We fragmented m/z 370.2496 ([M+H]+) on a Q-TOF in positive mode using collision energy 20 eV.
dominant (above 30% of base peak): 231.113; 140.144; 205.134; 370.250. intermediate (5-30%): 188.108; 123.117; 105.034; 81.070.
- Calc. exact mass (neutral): 369.2416
- What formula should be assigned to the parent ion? C22H32N3O2+
- Which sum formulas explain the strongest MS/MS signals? 231.113 C13H15N2O2+, 205.134 C12H17N2O+, 188.108 C12H14NO+, 140.144 C9H18N+, 123.117 C9H15+, 105.034 C7H5O+, 81.070 C6H9+
- Assign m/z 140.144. C9H18N+
- Neutral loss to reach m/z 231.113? C9H17N
- Any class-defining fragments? 105.034 = benzoyl
- Elemental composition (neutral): C22H31N3O2
- Double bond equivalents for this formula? 9
- Which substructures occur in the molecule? amide, urea, benzene ring, piperidine
- Candidate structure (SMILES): O=C(NC1CCN(C(=O)c2ccccc2)CC1)NC1CC1C1CCCCC1
